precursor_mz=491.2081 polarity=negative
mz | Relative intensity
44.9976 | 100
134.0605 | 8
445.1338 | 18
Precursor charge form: [M+HCOO]-
Neutral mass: 446.2100
Chemical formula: C21H30N6O3S
Major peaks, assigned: 134.0605 C8H8NO-
Compound: 1-(1-{[1-(PROPAN-2-YL)-1H-IMIDAZOL-4-YL]SULFONYL}PIPERIDINE-3-CARBONYL)-4-(PYRIDIN-2-YL)PIPERAZINE
Compound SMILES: c1cccc(N2CCN(C(=O)C3CCCN(S(=O)(=O)c4cn(C(C)C)cn4)C3)CC2)n1
Instrument: Orbitrap ID-X
CE: merged NCE 15/20/60
